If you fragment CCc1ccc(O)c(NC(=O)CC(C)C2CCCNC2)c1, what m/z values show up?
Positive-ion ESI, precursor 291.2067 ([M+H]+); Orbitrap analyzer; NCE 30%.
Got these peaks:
110.0964,0.60 [C7H12N+]|138.0915,0.03 [C8H12NO+]|154.1226,1.00 [C9H16NO+]|273.1964,0.10 [C17H25N2O+]|
291.2071,0.05 [C17H27N2O2+]
